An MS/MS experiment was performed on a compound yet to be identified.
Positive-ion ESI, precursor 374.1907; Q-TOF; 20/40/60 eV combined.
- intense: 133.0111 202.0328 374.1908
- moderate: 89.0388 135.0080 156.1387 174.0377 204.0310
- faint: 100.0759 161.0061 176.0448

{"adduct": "[M+H]+", "formula": "C20H27N3O2S", "smiles": "c1(C(=O)NCC2CN(CC(C)C)CCO2)sc(C)nc1-c1ccccc1", "name": "2-methyl-N-{[4-(2-methylpropyl)morpholin-2-yl]methyl}-4-phenyl-1,3-thiazole-5-carboxamide"}
